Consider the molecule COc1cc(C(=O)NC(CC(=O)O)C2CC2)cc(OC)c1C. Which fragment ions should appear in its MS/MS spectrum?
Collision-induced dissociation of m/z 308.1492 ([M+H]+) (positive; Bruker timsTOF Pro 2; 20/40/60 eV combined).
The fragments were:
77.0395 3 C6H5+
91.0552 16 C7H7+
108.0579 3 C7H8O+
121.0294 4 C7H5O2+
123.0812 8 C8H11O+
136.0528 7 C8H8O2+
138.0681 4 C8H10O2+
151.0763 9 C9H11O2+
153.0918 7 C9H13O2+
179.0713 100 C10H11O3+
196.0976 8 C10H14NO3+
248.1294 3 C14H18NO3+
308.1505 3 C16H22NO5+
Collision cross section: 174.3
